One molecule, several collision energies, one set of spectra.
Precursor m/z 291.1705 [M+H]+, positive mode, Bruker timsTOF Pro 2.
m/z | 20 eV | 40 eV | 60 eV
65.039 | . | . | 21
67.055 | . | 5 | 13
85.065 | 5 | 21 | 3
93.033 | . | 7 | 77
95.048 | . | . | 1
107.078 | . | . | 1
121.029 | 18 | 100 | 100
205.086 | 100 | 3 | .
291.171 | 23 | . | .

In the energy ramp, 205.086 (C12H13O3+) starts as the base peak and 121.029 (C7H5O2+) ends as it.
FRAGMENTS: 205.086 C12H13O3+; 121.029 C7H5O2+; 93.033 C6H5O+; 85.065 C5H9O+; 67.055 C5H7+; 65.039 C5H5+
FORMULA: C16H22N2O3
SMILES: c1cc(C(=O)N2CCC(N)C2)ccc1OCC1CCCO1
